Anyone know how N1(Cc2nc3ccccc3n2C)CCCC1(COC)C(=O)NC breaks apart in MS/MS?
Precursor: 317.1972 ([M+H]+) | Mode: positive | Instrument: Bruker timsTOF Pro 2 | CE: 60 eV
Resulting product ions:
strong (>30%): 114.092 [C6H12NO+] 145.077 [C9H9N2+] 82.065 [C5H8N+]
medium (5-30%): 77.039 [C6H5+] 128.050 [C9H6N+] 92.050 [C6H6N+] 103.042 85.065 [C5H9O+] 118.065 104.049 129.047 86.060 [C4H8NO+]
weak (<5%): 130.053 [C8H6N2+] 80.049 [C5H6N+]
